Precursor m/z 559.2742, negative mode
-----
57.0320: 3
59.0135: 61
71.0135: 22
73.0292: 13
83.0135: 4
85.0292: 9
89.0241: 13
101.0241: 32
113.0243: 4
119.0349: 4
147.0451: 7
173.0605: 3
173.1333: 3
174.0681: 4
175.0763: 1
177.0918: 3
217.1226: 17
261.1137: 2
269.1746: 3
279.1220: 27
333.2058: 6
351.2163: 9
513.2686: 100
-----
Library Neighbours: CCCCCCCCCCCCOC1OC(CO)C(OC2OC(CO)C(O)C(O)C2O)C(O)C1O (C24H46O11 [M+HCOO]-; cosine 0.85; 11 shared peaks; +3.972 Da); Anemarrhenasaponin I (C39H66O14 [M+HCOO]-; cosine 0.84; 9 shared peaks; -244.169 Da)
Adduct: [M+HCOO]-
Formula: C26H42O10
Precursor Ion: C27H43O12-
Fragments: 513.2686 C26H41O10-, 279.1220 C15H19O5-, 217.1226 C14H17O2-, 101.0241 C4H5O3-, 89.0241 C3H5O3-, 73.0292 C3H5O2-, 71.0135 C3H3O2-, 59.0135 C2H3O2-
Class: Fatty Acyls / Fatty acyl glycosides
Smiles: CC1(CCOC2OC(CO)C(O)C(O)C2O)CCC23OC2(C1)C(O)CC1C(C)(C(=O)O)CCCC13C
Instrument: Orbitrap ID-X, MSn scans merged into one pseudo-MS2
Collision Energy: stepped or merged NCE 15/20/40/60
